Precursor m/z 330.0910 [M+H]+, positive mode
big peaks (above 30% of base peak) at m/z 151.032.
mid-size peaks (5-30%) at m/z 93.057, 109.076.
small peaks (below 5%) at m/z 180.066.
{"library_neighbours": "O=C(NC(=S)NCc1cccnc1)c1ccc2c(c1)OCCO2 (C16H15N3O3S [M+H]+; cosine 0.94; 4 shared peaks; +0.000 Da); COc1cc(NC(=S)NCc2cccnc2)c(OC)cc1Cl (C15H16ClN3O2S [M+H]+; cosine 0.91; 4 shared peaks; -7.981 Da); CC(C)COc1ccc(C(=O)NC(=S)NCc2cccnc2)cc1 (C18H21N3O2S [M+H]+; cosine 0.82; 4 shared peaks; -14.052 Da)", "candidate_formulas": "C16H15N3O3S (+0.9 ppm), C9H15N9OS2 (-1.1 ppm), C17H8FN7 (+3.7 ppm), C10H18Cl2FN5O2 (+4.8 ppm); 37 CHNOPSFCl formulas within 5 ppm", "formula": "C16H15N3O3S", "fragments": "180.066 C9H10NO3+, 151.032 C7H7N2S+, 109.076 C6H9N2+, 93.057 C6H7N+", "groups": "ester, amide, methoxy, benzene ring, pyridine", "smiles": "COC(=O)c1cccc(C(=O)NC(=S)NCc2cccnc2)c1", "instrument": "Orbitrap ID-X", "collision_energy": "NCE 30"}
